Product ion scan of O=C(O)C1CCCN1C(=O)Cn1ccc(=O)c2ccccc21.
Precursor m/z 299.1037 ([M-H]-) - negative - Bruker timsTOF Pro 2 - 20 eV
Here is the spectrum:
299.104 71 = C16H15N2O4-
255.114 67 = C15H15N2O2-
237.103 3 = C15H13N2O-
186.056 3 = C11H8NO2-
184.040 100 = C11H6NO2-
158.061 6 = C10H8NO-
144.045 38 = C9H6NO-
114.056 33 = C5H8NO2-
